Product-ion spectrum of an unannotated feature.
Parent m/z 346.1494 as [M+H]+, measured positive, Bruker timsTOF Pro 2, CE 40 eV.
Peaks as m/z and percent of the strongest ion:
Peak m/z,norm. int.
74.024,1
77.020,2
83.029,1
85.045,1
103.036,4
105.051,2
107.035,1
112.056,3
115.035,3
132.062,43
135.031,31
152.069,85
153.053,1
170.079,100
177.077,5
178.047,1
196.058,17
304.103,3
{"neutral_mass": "345.1413", "precursor_ion": "C14H19F3N5O2+", "fragments": "196.058 C7H9F3NO2+; 177.077 C8H9N4O+; 170.079 C6H11F3NO+; 152.069 C6H9F3N+; 135.031 C5H3N4O+; 132.062 C6H8F2N+; 103.036 C5H5F2+", "formula": "C14H18F3N5O2", "rdbe": "7", "groups": "alcohol; nitrile; urea; piperidine; pyrazole; trifluoromethyl", "smiles": "CC(C)n1cc(C#N)c(NC(=O)N2CCC(O)(C(F)(F)F)CC2)n1", "name": "N-[4-cyano-1-(propan-2-yl)-1H-pyrazol-3-yl]-4-hydroxy-4-(trifluoromethyl)piperidine-1-carboxamide"}
